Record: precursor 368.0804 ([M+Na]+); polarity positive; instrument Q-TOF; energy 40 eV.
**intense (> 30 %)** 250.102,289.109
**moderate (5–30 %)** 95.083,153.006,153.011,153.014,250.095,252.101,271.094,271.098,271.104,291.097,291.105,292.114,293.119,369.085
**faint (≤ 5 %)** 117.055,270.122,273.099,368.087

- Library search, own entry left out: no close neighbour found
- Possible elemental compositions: C14H20ClN3O3S (-0.6 ppm), C11H18ClF2N3O5 (+2.5 ppm), C15H15F4N3S (-3.2 ppm), C18H11F4N3 (+6.6 ppm); 85 CHNOPSFCl formulas within 10 ppm
- Formula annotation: C14H20ClN3O3S
- Suggested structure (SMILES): c1cc(C)cc(Cl)c1C(=O)N1CCCCC1CNS(N)(=O)=O
